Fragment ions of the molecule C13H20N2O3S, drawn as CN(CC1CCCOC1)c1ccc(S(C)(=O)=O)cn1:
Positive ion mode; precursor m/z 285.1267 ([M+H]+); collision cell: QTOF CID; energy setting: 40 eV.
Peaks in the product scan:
Strong (over 30%) at m/z 199.054 [C8H11N2O2S+].
Medium (5 to 30%) at m/z 120.069 [C7H8N2+]; 147.092 [C9H11N2+]; 201.051; 206.142 [C12H18N2O+]; 285.127 [C13H21N2O3S+].
Weak (up to 5%) at m/z 108.068 [C6H8N2+]; 187.054 [C7H11N2O2S+].
